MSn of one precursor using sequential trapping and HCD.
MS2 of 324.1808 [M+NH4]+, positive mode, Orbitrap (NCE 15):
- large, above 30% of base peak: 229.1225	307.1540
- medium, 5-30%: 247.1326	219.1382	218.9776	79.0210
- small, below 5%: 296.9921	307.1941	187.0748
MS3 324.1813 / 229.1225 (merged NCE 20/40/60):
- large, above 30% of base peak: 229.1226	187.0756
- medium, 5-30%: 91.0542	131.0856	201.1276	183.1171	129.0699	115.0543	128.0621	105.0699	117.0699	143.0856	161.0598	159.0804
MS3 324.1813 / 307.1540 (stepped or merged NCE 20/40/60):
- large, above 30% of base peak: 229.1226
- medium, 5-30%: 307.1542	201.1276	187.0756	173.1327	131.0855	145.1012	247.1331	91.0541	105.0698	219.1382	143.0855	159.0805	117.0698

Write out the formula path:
C17H26NO5+, minus C2H9NO3 gives C15H17O2+
C17H26NO5+, minus H3N gives C17H23O5+
Which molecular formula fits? C17H22O5
Structure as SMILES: CC(=O)OC1CCC(=C)C2CC3=C(C)C(=O)OC3(O)CC12C
What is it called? (9a-hydroxy-3,8a-dimethyl-5-methylidene-2-oxo-4,4a,6,7,8,9-hexahydrobenzo[f][1]benzofuran-8-yl) acetate
